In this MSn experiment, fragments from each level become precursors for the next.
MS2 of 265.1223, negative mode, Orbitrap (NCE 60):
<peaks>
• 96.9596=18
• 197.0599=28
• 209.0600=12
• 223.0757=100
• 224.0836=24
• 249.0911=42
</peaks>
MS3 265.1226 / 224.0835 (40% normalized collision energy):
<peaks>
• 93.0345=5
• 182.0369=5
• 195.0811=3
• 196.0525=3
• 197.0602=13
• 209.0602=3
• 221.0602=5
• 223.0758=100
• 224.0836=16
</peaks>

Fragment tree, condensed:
C18H17O2-, minus C3H5 gives C15H12O2-
Precursor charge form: [M-H]-. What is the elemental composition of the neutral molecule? C18H18O2. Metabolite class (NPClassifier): Shikimates and Phenylpropanoids > Lignans > Neolignans. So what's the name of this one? Honokiol. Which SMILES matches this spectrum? C=CCc1ccc(O)c(-c2ccc(O)c(CC=C)c2)c1.
